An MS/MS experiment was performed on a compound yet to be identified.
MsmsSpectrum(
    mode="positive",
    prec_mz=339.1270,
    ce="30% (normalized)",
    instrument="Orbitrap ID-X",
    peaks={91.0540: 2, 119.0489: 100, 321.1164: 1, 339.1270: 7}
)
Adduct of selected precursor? [M+H]+
Formula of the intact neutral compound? C18H18N4OS
Proposed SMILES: Cc1ccccc1C(=O)NNc1ncnc2sc3c(c12)CCCC3
